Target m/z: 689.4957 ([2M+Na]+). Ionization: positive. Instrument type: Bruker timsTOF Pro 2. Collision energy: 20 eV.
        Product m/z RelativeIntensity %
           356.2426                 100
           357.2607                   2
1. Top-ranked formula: C18H31N5O
2. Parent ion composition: C36H62N10NaO2+
3. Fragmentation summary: 356.2426 C18H31N5NaO+
4. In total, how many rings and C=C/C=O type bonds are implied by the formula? 6
